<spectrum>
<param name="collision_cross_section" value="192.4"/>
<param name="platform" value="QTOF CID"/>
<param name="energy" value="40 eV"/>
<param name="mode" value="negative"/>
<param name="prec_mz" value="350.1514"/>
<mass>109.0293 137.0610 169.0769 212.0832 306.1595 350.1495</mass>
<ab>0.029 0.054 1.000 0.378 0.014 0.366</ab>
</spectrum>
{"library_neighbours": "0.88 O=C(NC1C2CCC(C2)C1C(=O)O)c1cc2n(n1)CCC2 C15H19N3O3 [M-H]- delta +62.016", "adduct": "[M-H]-", "candidate_formulas": "C13H26F4NO3P (+0.1 ppm), C20H21N3O3 (+1.1 ppm), C14H26ClN3O5 (+7.3 ppm), C11H24F3N3O6 (-8.7 ppm); 53 CHNOPSFCl formulas within 10 ppm", "formula": "C20H21N3O3", "fragments": "212.0832 C12H10N3O-, 169.0769 C11H9N2-, 137.0610 C8H9O2-", "smiles": "Cc1nc(-c2ccccc2)ncc1C(=O)NC1C2CCC(C2)C1C(=O)O"}
